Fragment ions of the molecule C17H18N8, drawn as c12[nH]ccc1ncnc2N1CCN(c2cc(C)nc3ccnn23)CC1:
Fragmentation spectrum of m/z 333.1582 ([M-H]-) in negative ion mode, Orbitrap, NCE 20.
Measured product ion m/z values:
Intense [over 30%]: 147.0668 159.0667 333.1573. Moderate [5 to 30%]: 185.0824.
